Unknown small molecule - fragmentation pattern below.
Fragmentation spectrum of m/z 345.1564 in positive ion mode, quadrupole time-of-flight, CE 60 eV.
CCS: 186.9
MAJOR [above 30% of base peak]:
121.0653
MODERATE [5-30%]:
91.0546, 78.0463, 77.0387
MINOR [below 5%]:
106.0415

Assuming [M+H]+, what neutral mass results? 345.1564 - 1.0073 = 344.1491 Da.
61 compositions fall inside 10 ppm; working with C17H20N4O4 (+1.9 ppm; RDBE 10).
Major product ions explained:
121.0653 C8H9O+, loss of C9H12N4O3; methoxybenzyl
106.0415 C5H4N3+, loss of C12H17NO4
91.0546 C7H7+, loss of C10H14N4O4; benzyl/tropylium
78.0463 C6H6+, loss of C11H15N4O4
77.0387 C6H5+, loss of C11H16N4O4; phenyl
Which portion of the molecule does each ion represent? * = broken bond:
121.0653 *Cc1ccc(OC)cc1
91.0546 *Cc1ccc(*)cc1
78.0463 *c1ccc(*)cc1
77.0387 *c1ccc(*)cc1
Structure: OC(=O)C1CCN(C(=O)Nc2ccn(Cc3ccc(OC)cc3)n2)C1 (C17H20N4O4).
